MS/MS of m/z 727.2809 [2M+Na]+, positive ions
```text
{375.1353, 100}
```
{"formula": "C17H24N2O4S", "instrument": "Bruker timsTOF Pro 2", "collision_energy": "40 eV", "ccs": "263.0"}
